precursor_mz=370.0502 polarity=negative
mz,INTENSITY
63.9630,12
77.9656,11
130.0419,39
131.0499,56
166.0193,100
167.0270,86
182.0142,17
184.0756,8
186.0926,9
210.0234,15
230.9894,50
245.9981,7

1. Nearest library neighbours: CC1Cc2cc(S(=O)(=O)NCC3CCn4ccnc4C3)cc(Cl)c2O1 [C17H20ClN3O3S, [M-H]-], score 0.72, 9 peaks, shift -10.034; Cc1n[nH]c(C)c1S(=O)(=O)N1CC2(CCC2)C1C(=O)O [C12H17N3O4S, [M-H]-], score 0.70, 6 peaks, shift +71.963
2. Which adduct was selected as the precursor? [M-H]-
3. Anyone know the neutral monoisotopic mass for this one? 371.0570
4. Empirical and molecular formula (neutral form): C14H17ClF3NO3S
5. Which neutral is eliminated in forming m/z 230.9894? C5H8F3N
6. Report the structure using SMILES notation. CCC(CC(F)(F)F)NS(=O)(=O)c1cc(Cl)c2c(c1)CC(C)O2
7. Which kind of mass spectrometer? Bruker timsTOF Pro 2
8. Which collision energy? 60 eV
9. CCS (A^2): 178.7
